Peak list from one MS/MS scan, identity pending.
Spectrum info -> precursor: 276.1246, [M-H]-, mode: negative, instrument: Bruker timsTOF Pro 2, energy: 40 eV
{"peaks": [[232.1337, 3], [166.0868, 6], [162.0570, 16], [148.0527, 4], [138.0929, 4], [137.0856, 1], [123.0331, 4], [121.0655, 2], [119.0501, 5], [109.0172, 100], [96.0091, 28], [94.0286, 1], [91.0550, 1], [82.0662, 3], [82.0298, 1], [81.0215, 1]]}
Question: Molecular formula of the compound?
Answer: C15H19NO4
Question: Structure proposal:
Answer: C12C=CC(C1)C1C(=O)N(C(CC(C)C)C(=O)O)C(=O)C21
